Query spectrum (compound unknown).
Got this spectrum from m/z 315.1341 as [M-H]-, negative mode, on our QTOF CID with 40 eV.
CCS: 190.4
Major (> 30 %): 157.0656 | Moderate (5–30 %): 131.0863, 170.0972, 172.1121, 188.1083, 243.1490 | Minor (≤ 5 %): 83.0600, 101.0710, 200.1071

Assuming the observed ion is [M-H]-, M is 315.1341 + 1.0073 = 316.1414 Da.
How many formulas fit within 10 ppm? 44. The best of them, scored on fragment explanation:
C11H21N6O3P +0.3 ppm, 100%
C10H17FN8O3 +1.9 ppm, 100%
C15H22F2N2OS -2.3 ppm, 100%
C8H19F3N8S +2.6 ppm, 100%
C17H20N2O4 -2.9 ppm, 100%
Candidate C17H20N2O4 preferred (-2.9 ppm, RDBE 9); candidates such as C11H21N6O3P achieve the same coverage only with more heteroatom kinds.
Taking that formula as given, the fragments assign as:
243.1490 C15H19N2O-, loss of C2O3
188.1083 C12H14NO-, loss of C5H5NO3
172.1121 C12H14N-, loss of C5H5NO4
170.0972 C12H12N-, loss of C5H7NO4
157.0656 C11H9O-, loss of C6H10N2O3
131.0863 C10H11-, loss of C7H8N2O4
101.0710 C4H9N2O-, loss of C13H10O3
Final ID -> O=C(O)C(=O)N1CCN(C(=O)Cc2ccc3c(c2)CCC3)CC1 | C17H20N2O4
